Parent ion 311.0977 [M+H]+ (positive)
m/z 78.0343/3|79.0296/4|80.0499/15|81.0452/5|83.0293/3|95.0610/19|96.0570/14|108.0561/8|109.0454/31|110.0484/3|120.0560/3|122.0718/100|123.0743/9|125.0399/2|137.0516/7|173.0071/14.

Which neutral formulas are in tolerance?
C13H15FN4O2S (+1.4 ppm), C8H10F4N8O (-3.1 ppm), C7H17F3N4O4S (-5.9 ppm); 57 CHNOPSFCl formulas within 10 ppm
Which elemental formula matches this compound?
C13H15FN4O2S
Indicative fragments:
109.0454 = fluorobenzyl
SMILES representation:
O=S(=O)(NCCNc1ncccn1)c1cc(C)ccc1F
Instrument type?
Bruker timsTOF Pro 2
CE:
40 eV
Collision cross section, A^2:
164.8
